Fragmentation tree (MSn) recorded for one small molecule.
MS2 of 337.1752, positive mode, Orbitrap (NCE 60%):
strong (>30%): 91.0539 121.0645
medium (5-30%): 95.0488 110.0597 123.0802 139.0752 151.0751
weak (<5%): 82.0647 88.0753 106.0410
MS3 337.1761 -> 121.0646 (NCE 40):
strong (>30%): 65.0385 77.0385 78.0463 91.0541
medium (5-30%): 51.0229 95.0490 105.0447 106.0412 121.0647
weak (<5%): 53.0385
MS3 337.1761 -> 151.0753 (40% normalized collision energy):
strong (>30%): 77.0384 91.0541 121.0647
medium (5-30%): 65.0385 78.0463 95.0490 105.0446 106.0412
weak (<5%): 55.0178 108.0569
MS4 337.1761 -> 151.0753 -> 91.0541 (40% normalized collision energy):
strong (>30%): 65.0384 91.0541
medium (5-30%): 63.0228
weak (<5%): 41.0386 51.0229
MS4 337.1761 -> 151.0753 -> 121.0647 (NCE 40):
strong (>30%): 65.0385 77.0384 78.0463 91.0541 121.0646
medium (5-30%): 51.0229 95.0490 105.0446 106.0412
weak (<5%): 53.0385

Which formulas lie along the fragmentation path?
C17H25N2O5+ -(C9H16N2O4)-> C8H9O+
C17H25N2O5+ -(C8H14N2O3)-> C9H11O2+ -(C2H4O2)-> C7H7+
C17H25N2O5+ -(C8H14N2O3)-> C9H11O2+ -(CH2O)-> C8H9O+
adduct	[M+H]+
formula	C17H24N2O5
smiles	N(Cc1cc(OC)ccc1OC)C(=O)C1CC(=O)N(CCOC)C1
name	N-(2,5-DIMETHOXYBENZYL)-1-(2-METHOXYETHYL)-5-OXO-3-PYRROLIDINECARBOXAMIDE
